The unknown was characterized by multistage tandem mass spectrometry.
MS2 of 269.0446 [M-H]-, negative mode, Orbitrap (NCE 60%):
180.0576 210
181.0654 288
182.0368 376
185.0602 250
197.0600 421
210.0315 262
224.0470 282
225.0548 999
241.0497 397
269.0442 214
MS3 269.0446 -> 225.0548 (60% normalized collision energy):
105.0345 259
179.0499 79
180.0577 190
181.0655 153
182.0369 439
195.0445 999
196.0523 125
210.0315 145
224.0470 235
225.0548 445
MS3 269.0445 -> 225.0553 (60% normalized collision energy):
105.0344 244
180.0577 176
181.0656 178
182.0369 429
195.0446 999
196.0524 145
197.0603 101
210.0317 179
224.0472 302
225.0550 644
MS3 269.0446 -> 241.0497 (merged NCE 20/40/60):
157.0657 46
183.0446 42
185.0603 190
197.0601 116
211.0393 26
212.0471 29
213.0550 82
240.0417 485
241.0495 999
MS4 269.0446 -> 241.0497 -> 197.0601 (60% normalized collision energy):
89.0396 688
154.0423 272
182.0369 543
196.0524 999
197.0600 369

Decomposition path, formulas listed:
C15H9O5- -(CO2)-> C14H9O3-
C15H9O5- -(CO2)-> C14H9O3-
C15H9O5- -(CO)-> C14H9O4- -(CO2)-> C13H9O2-
- Assigned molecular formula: C15H10O5
- Compound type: Benzenoids > Anthracenes > Anthraquinones
- Compound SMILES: Cc1cc(O)c2c(c1)C(=O)c1cc(O)cc(O)c1C2=O
- Library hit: emodin
- Reported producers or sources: Senna alata, Cassia javanica and 126 more
